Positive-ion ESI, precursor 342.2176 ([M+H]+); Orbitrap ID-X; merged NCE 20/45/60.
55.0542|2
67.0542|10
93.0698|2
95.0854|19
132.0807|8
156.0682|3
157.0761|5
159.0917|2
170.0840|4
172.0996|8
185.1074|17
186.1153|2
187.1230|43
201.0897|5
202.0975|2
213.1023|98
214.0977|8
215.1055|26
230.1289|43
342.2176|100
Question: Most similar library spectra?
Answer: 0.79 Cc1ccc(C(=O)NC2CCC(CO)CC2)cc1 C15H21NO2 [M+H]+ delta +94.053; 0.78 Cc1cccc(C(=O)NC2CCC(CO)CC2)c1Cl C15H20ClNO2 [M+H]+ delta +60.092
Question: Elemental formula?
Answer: C20H27N3O2
Question: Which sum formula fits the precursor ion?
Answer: C20H28N3O2+
Question: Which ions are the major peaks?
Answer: 230.1289 C13H16N3O+, 213.1023 C13H13N2O+, 187.1230 C12H15N2+, 185.1074 C12H13N2+, 95.0854 C7H11+
Question: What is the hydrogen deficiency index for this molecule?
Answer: 9
Question: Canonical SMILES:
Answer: C(C)c1nc2ccc(C(=O)NC3CCC(CO)CC3)cc2nc1CC
